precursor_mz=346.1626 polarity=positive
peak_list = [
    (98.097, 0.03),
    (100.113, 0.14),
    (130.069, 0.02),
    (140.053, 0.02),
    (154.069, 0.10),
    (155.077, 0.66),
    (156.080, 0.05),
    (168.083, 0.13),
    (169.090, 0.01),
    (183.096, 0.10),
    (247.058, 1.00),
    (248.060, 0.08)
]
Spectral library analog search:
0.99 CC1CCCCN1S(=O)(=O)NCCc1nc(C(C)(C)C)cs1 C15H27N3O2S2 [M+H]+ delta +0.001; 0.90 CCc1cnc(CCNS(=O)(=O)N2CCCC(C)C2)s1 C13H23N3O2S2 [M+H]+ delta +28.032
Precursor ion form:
[M+H]+
Formula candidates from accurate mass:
C17H22F3NO3 (+0.4 ppm), C10H22F3N7OS (-1.6 ppm), C15H27N3O2S2 (+2.5 ppm), C17H28ClNO2S (+6.9 ppm), C13H29Cl2N3O3 (-9.5 ppm); 52 CHNOPSFCl formulas within 10 ppm
Give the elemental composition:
C15H27N3O2S2
Elucidated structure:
CC1CCCN(S(=O)(=O)NCCc2nc(C(C)(C)C)cs2)C1
Instrument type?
Bruker timsTOF Pro 2
Energy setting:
40 eV
CCS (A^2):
180.0
